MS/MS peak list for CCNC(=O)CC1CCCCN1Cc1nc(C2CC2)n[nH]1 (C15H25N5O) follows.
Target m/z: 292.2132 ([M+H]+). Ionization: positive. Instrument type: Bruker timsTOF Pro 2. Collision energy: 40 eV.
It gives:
205.145:100[C11H17N4+] 122.072:20[C6H8N3+] 96.081:18[C6H10N+] 84.081:9[C5H10N+] 177.115:4[C9H13N4+] 176.119:4[C10H14N3+] 83.073:3[C5H9N+] 68.050:3[C4H6N+] 110.071:3[C5H8N3+] 82.065:3[C5H8N+]
